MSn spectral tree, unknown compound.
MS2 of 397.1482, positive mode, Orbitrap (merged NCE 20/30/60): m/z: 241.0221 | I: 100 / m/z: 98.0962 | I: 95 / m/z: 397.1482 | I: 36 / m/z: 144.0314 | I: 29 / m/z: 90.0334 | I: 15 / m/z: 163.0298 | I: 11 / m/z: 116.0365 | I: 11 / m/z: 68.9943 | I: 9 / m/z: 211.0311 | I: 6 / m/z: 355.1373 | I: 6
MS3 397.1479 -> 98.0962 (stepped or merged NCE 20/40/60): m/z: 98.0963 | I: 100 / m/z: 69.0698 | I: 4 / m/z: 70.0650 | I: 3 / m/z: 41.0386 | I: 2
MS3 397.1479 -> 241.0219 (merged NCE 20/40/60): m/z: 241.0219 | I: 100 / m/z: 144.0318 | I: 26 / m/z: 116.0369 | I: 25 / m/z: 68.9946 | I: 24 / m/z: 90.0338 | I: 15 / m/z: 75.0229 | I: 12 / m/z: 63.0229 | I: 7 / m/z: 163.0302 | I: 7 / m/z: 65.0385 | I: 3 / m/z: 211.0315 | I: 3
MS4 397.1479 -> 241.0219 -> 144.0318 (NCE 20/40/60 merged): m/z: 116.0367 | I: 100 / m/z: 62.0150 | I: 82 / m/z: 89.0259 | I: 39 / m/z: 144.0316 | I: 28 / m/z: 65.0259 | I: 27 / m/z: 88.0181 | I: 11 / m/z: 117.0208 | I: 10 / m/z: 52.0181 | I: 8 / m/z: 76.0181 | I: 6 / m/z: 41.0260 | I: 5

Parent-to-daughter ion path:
C18H20F3N4O3+ -(C12H8F3N3O3)-> C6H12N+
C18H20F3N4O3+ -(C8H16N2O)-> C10H4F3N2O2+ -(C2F3O)-> C8H4N2O+
ADDUCT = [M+H]+
FORMULA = C18H19F3N4O3
SMILES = N(CC1CCN(C(=O)c2ccc(-c3noc(C(F)(F)F)n3)cc2)CC1)C(C)=O
